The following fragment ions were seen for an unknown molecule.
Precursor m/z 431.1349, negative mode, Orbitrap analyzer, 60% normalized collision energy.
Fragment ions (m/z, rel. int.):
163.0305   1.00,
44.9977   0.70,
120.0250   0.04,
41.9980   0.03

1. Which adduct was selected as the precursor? [M+HCOO]-
2. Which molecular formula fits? C17H18F4N4O2
3. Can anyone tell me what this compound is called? 1-{[5-(4-fluorophenyl)-1,2,4-oxadiazol-3-yl]methyl}-N-(2,2,2-trifluoroethyl)piperidine-4-carboxamide
4. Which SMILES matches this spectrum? O=C(NCC(F)(F)F)C1CCN(Cc2noc(-c3ccc(F)cc3)n2)CC1
